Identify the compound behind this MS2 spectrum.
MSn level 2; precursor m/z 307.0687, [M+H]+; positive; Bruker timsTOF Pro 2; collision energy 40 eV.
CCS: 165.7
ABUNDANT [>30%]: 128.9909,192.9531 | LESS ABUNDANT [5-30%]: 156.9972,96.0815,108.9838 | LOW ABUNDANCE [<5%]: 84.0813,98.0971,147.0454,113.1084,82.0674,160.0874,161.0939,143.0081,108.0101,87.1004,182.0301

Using [M+H]+, the arithmetic 307.0687 - 1.0073 gives 306.0614 Da for M.
Taking C12H16ClFN2O2S from the 76 candidates at 10 ppm (+3.0 ppm error, RDBE 5).
Major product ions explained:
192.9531 C6H3ClFO2S+, loss of C6H14N2
128.9909 C6H3ClF+, loss of C6H14N2O2S
108.9838 C6H2Cl+, loss of C6H15FN2O2S
96.0815 C6H10N+, loss of C6H7ClFNO2S
84.0813 C5H10N+, loss of C7H7ClFNO2S
Matched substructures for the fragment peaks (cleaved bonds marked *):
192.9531 *S(=O)(=O)c1cc(F)cc(Cl)c1
128.9909 *c1cc(F)cc(Cl)c1
108.9838 *c1cc(*)cc(Cl)c1
96.0815 *CC(C*)CN(C)C
Everything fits CN(C)CC1CN(S(=O)(=O)c2cc(F)cc(Cl)c2)C1, a C12H16ClFN2O2S molecule.
